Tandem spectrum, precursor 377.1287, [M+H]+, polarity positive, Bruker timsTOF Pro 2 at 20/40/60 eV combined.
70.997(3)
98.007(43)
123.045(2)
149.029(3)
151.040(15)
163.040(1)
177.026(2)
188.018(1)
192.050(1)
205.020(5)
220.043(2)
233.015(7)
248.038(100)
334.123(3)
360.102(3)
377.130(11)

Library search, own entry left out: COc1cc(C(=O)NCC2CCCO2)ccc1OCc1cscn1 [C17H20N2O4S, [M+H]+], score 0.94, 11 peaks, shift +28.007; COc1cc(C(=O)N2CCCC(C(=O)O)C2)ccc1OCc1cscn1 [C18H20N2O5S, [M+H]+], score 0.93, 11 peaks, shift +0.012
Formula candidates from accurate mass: C17H20N4O4S (+2.4 ppm), C14H19ClF2N6O2 (-3.1 ppm), C13H16N10O2S (+9.5 ppm); 129 CHNOPSFCl formulas within 10 ppm
Formula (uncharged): C17H20N4O4S
What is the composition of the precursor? C17H21N4O4S+
Top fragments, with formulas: 248.038 C12H10NO3S+; 151.040 C8H7O3+; 98.007 C4H4NS+
2D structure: COc1cc(C(=O)N2CCC(NC(N)=O)C2)ccc1OCc1cscn1
